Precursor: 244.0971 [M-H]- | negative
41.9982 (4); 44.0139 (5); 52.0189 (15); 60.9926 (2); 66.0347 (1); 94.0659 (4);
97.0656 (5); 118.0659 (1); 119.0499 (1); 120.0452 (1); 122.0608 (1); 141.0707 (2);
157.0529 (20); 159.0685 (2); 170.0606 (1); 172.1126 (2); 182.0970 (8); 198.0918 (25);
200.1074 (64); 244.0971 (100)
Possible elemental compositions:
C9H16ClN5O (+0.2 ppm), C8H16N5O2P (+0.9 ppm), C14H15NO3 (-3.3 ppm), C6H17ClFN5O2 (-4.5 ppm); 7 CHNOPSFCl formulas within 5 ppm
What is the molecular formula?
C14H15NO3
Which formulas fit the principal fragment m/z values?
200.1074 C13H14NO-, 198.0918 C13H12NO-, 182.0970 C13H12N-, 157.0529 C10H7NO-, 97.0656 C6H9O-, 94.0659 C6H8N-, 44.0139 CH2NO-, 41.9982 CNO-
Which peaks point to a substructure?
41.9982 = cyanate
Top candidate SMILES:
C(=O)(c1ccccc1)N1C2CCC(C2)C1C(=O)O
Which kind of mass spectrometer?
Orbitrap ID-X, MSn scans merged into one pseudo-MS2
Collision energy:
merged NCE 20/30/40/60
